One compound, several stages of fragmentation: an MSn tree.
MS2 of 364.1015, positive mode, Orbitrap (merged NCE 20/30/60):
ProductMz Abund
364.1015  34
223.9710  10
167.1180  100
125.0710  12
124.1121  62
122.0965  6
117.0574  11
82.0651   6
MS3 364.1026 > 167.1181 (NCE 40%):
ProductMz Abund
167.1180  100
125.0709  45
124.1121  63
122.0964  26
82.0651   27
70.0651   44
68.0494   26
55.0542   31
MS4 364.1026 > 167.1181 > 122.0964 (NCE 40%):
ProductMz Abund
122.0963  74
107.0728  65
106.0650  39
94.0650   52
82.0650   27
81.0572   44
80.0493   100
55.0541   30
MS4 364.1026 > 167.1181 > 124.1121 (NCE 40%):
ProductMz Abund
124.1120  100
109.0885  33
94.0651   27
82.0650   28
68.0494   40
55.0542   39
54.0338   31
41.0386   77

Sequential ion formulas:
C17H23BrN3O+ -(C8H8BrN)-> C9H15N2O+ -(CH3NO)-> C8H12N+
C17H23BrN3O+ -(C8H8BrN)-> C9H15N2O+ -(CHNO)-> C8H14N+
ADDUCT: [M+H]+
FORMULA: C17H22BrN3O
SMILES: CC1CN(C2CC2)CC1NC(=O)N1Cc2ccc(Br)cc2C1
NAME: 5-bromo-N-(1-cyclopropyl-4-methylpyrrolidin-3-yl)-2,3-dihydro-1H-isoindole-2-carboxamide
